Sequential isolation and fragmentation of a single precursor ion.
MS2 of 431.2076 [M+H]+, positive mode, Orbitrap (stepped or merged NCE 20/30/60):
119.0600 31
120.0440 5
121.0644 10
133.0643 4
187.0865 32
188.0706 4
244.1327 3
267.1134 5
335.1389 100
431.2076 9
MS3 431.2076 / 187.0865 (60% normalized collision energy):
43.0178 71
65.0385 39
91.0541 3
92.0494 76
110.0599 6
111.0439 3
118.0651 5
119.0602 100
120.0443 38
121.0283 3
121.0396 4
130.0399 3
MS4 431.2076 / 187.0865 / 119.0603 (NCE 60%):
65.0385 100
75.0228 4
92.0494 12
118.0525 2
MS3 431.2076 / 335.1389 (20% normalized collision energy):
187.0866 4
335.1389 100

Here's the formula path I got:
C25H27N4O3+, minus C14H16N2O2 gives C11H11N2O+
C25H27N4O3+, minus C5H8N2 gives C20H19N2O3+
{"formula": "C25H26N4O3", "smiles": "COc1ccc(CC(=O)Nc2ccc(-c3nc(Cn4nc(C)cc4C)c(C)o3)cc2)cc1"}
